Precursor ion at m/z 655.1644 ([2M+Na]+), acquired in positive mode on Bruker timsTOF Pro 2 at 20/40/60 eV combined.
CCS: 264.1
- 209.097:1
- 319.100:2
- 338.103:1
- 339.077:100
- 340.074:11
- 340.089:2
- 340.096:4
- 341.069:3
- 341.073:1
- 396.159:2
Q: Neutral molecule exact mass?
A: 316.0882
Q: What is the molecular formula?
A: C16H16N2O3S
Q: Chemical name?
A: 7-methyl-1-{4H,6H,7H-thieno[3,2-c]pyran-2-carbonyl}-1H,2H,3H-pyrido[2,3-b][1,4]oxazine
Q: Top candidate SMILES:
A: c1(C(=O)N2CCOc3ncc(C)cc32)cc2c(s1)CCOC2
